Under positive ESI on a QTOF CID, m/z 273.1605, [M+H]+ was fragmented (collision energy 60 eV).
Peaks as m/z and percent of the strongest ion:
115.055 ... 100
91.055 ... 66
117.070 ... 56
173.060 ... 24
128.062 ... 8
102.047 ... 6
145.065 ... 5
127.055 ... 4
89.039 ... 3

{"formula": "C16H20N2O2", "smiles": "Cc1c(C(=O)N2CCC(CN)C2)oc2c(C)cccc12"}
